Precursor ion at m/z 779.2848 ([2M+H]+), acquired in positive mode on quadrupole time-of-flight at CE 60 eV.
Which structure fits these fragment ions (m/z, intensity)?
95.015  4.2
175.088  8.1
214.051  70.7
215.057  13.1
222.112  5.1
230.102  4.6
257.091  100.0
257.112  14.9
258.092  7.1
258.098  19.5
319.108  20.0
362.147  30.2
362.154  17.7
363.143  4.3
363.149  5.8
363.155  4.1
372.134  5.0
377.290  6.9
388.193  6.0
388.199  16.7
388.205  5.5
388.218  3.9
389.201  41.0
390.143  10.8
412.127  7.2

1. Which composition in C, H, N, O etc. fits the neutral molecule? C22H19N3O4
2. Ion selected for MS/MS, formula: C44H39N6O8+
3. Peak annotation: 390.143 C22H20N3O4+; 319.108 C19H15N2O3+; 257.091 C14H13N2O3+; 214.051 C12H8NO3+; 175.088 C10H11N2O+
4. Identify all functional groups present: amide; lactam; benzene ring; piperazine; furan
5. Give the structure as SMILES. O=C(Nc1cccc(C(=O)N2CCNC(=O)C2c2ccccc2)c1)c1ccco1
6. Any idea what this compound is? N-[3-(3-oxo-2-phenylpiperazine-1-carbonyl)phenyl]furan-2-carboxamide
